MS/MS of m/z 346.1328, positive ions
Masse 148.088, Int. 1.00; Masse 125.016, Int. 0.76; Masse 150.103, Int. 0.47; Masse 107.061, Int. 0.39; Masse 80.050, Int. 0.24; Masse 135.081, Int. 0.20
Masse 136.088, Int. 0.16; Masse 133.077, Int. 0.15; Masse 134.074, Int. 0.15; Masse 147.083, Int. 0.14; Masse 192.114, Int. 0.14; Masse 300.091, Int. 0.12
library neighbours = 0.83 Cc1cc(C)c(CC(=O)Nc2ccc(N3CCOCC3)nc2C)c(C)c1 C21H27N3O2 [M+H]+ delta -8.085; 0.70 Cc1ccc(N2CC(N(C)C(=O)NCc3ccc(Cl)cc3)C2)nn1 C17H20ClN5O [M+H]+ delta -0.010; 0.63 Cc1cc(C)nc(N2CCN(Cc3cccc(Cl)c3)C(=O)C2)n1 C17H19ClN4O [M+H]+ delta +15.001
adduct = [M+H]+
neutral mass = 345.1244
candidate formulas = C14H21FN3O4P (+0.4 ppm), C18H20ClN3O2 (+3.2 ppm), C15H21ClF5N (-8.0 ppm); 65 CHNOPSFCl formulas within 10 ppm
formula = C18H20ClN3O2
diagnostic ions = 125.016 = chlorobenzyl
smiles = C(=O)(Cc1ccccc1Cl)Nc1ccc(N2CCOCC2)nc1C
name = 2-(2-chlorophenyl)-N-[2-methyl-6-(morpholin-4-yl)pyridin-3-yl]acetamide
instrument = Bruker timsTOF Pro 2
collision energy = 60 eV
ccs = 186.6
